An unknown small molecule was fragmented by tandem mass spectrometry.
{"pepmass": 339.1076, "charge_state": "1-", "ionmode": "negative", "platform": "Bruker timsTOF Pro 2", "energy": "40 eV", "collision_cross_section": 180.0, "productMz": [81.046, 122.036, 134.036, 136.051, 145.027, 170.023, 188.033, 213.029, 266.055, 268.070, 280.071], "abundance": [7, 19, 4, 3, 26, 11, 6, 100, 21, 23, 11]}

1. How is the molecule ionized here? [M-H]-
2. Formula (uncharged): C15H15F3N4O2
3. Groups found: amide, benzene ring, pyrazole, trifluoromethyl
4. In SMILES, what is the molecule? CNC(=O)Cn1nc(NC(=O)c2ccc(C(F)(F)F)cc2)cc1C
5. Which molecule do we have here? N-{5-methyl-1-[(methylcarbamoyl)methyl]-1H-pyrazol-3-yl}-4-(trifluoromethyl)benzamide
